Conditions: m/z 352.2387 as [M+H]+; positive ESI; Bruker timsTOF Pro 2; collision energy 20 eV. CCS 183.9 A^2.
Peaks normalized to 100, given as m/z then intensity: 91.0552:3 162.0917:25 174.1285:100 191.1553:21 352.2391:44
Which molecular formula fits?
C22H29N3O
Assigned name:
1-benzyl-N-[(2R,3S)-2-(pyridin-4-yl)oxan-3-yl]piperidin-3-amine
Which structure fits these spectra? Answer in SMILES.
c1ccc(CN2CCCC(NC3CCCOC3c3ccncc3)C2)cc1
